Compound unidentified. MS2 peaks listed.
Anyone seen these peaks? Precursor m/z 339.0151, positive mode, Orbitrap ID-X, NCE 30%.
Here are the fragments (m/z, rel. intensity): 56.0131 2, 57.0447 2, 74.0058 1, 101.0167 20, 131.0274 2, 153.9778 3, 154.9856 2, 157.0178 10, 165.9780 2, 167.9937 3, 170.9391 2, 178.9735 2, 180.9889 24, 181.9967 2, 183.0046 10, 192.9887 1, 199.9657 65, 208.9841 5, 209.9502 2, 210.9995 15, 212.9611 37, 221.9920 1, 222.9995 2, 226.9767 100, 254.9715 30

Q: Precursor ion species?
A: [M+H]+
Q: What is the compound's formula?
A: C11H10N6OS3
Q: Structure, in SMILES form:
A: Cn1nnnc1SCC(=O)Nc1nc(-c2cccs2)cs1
